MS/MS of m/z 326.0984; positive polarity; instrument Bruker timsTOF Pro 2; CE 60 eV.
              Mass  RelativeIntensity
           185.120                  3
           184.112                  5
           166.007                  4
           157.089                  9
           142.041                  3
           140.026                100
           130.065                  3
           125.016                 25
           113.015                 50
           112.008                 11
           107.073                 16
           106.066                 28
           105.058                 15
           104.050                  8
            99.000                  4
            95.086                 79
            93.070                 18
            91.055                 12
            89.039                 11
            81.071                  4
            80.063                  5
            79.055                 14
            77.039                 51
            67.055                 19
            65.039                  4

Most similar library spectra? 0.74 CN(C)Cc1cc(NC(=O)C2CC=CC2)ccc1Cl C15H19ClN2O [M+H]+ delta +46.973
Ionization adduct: [M+H]+
Based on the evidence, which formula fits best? C16H20ClNO2S
Structure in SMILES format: C1CC=C(CC(=O)Nc2ccc(Cl)c(CS(C)=O)c2)CC1
Exam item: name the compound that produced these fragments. N-[4-chloro-3-(methanesulfinylmethyl)phenyl]-2-(cyclohex-1-en-1-yl)acetamide
